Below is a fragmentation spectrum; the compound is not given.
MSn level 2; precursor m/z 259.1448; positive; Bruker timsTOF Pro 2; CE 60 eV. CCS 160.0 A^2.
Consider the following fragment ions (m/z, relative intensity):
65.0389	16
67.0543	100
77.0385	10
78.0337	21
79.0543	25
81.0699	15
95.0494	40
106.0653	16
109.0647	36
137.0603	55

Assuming [M+H]+, subtracting the adduct gives 259.1448 - 1.0073 = 258.1375 Da for the neutral.
Formula: C15H18N2O2, +2.7 ppm, RDBE 8 (one of 13 candidates at 10 ppm).
Major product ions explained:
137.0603 C8H9O2+, loss of C7H10N2
109.0647 C7H9O+, loss of C8H10N2O
106.0653 C7H8N+, loss of C8H11NO2
95.0494 C6H7O+, loss of C9H12N2O
79.0543 C6H7+, loss of C9H12N2O2
78.0337 C5H4N+, loss of C10H15NO2
67.0543 C5H7+, loss of C10H12N2O2
Cleaved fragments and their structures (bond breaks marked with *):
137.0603 *C(=O)c1c(C)oc(C)c1C
109.0647 *c1c(C)oc(C)c1C
106.0653 *C(C)c1ccccn1
78.0337 *c1ccccn1
The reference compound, Cc1oc(C)c(C(=O)NC(C)c2ccccn2)c1C, has the formula C15H18N2O2.
